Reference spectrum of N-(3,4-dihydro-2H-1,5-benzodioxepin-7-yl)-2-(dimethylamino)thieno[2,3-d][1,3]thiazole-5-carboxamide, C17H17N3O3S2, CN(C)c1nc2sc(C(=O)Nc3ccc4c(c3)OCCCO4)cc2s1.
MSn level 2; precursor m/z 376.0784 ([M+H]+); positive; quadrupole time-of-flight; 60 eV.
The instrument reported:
88.0222=59
112.9521=13
114.9679=4
139.0330=12
169.9973=7
183.0049=100
196.9844=4
210.9999=37
Collision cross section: 193.0
